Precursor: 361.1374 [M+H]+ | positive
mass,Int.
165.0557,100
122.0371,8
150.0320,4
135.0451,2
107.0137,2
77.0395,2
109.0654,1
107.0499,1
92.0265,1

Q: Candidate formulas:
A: C14H22ClFN6S (+0.6 ppm), C16H19F3N2O4 (+1.2 ppm), C10H23F2N6O2PS (-2.1 ppm), C13H21ClN6O4 (-3.2 ppm), C14H18F6N2O2 (+8.0 ppm); 96 CHNOPSFCl formulas within 10 ppm
Q: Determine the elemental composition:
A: C16H19F3N2O4
Q: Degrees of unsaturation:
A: 7
Q: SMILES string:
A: COc1ccc(OC)c(C(=O)N2CCCC2C(=O)NCC(F)(F)F)c1
Q: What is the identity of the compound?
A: 1-(2,5-dimethoxybenzoyl)-N-(2,2,2-trifluoroethyl)pyrrolidine-2-carboxamide
Q: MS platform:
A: Bruker timsTOF Pro 2
Q: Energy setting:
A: stepped 20/40/60 eV
Q: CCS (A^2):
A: 177.7
